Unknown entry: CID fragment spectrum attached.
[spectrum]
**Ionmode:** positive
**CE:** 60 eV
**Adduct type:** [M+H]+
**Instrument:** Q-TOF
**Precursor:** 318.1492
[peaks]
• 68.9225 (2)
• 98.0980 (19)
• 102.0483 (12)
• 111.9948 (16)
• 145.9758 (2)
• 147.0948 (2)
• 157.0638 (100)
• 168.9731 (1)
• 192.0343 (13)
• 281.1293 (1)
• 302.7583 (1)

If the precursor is [M+H]+, then M = 318.1492 - 1.0073 = 317.1419 Da.
There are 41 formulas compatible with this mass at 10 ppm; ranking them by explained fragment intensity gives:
C11H17F2N7O2 +2.3 ppm, 96%
C13H23N3O4S +3.1 ppm, 96%
C16H20ClN5 +3.8 ppm, 96%
C10H21F2N3O6 +6.6 ppm, 89%
Equal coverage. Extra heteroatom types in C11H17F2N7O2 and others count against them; C16H20ClN5 stands (+3.8 ppm, RDBE 9).
Annotated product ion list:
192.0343 C9H7ClN3+, loss of C7H14N2
157.0638 C9H7N3+, loss of C7H14ClN2
98.0980 C6H12N+, loss of C10H9ClN4
Pieces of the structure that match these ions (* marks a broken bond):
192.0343 *Cc1ccc(Cl)cc1-n1cncn1
157.0638 *Cc1ccc(*)cc1-n1cncn1
Result: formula C16H20ClN5, SMILES CN1CC2CN(Cc3ccc(Cl)cc3-n3cncn3)CC2C1
